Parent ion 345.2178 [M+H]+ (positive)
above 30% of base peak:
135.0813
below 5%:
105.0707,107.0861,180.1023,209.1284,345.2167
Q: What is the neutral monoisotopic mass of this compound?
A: 344.2100
Q: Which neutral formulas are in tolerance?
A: C20H28N2O3 (+1.5 ppm), C15H28F4N2O2 (+5.3 ppm), C17H32N2O3S (-8.3 ppm); 27 CHNOPSFCl formulas within 10 ppm
Q: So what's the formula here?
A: C20H28N2O3
Q: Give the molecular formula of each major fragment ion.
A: 135.0813 C9H11O+, 105.0707 C8H9+
Q: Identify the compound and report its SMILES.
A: COc1ccc(C)cc1CN(C)C(=O)C1CCN(C(=O)C2CC2)CC1
Q: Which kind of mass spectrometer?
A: Bruker timsTOF Pro 2
Q: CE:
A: 20 eV
Q: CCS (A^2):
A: 184.6
